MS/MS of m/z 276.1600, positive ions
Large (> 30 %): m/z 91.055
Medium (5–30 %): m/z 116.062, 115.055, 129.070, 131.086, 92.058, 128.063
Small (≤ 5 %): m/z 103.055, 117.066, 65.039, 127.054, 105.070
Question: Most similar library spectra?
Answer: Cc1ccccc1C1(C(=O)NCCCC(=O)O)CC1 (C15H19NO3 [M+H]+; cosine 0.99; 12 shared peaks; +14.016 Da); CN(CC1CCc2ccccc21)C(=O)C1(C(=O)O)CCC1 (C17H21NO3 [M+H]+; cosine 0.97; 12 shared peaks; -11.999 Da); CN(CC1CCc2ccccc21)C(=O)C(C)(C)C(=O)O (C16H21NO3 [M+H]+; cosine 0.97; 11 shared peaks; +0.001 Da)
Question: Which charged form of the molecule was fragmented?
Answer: [M+H]+
Question: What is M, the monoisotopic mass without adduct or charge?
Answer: 275.1521
Question: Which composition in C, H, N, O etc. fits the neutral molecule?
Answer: C16H21NO3
Question: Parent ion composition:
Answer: C16H22NO3+
Question: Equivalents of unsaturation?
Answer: 7
Question: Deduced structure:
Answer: COC(=O)CC(C)NC(=O)C1(c2ccccc2C)CC1
Question: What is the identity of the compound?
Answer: methyl 3-{[1-(2-methylphenyl)cyclopropyl]formamido}butanoate
Question: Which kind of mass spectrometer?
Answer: Bruker timsTOF Pro 2
Question: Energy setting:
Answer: 60 eV
Question: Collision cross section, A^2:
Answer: 161.2
